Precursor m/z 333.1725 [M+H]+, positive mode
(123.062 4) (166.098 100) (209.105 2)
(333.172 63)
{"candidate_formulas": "C17H21FN4O2 (+1.1 ppm), C12H24F4N4S (-1.7 ppm), C17H30ClO2P (-5.9 ppm), C12H19F3N8 (-9.8 ppm); 41 CHNOPSFCl formulas within 10 ppm", "formula": "C17H21FN4O2", "rdbe": "9", "smiles": "Cc1noc(C2CCN(CC(=O)NCc3ccc(C)c(F)c3)C2)n1", "name": "N-[(3-fluoro-4-methylphenyl)methyl]-2-[3-(3-methyl-1,2,4-oxadiazol-5-yl)pyrrolidin-1-yl]acetamide", "instrument": "Bruker timsTOF Pro 2", "collision_energy": "20 eV", "ccs": "186.5"}
